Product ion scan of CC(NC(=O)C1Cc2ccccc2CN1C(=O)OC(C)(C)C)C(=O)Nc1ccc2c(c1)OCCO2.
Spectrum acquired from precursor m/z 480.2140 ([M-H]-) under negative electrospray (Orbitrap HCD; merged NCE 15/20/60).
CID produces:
41.9980 [11]
115.0546 [13]
122.0241 [8]
149.0111 [3]
158.0602 [2]
193.0610 [4]
199.0504 [3]
201.0661 [100]
221.0928 [3]
247.0706 [4]
363.1328 [6]
406.1388 [77]
